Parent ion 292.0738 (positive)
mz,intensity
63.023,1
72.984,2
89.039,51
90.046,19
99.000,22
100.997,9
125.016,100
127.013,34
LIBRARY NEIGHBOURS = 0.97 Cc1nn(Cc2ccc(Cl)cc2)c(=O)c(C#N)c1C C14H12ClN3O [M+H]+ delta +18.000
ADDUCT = [M+H]+
FORMULA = C15H14ClNO3
FRAGMENTS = 125.016 C7H6Cl+; 90.046 C7H6+; 89.039 C7H5+
SMILES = c1(Cl)ccc(COC(=O)c2cccnc2OCC)cc1
INSTRUMENT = Bruker timsTOF Pro 2
COLLISION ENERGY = 60 eV
CCS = 167.0
